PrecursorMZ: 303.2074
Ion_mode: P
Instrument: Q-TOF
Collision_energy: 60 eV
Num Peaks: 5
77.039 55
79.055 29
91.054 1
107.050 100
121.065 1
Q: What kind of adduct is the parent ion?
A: [M+H]+
Q: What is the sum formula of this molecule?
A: C18H26N2O2
Q: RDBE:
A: 7
Q: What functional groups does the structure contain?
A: amide, tertiary amine, benzene ring, pyrrolidine
Q: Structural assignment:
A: CC1CN(Cc2ccccc2OC2CCCC2)CC1C(N)=O
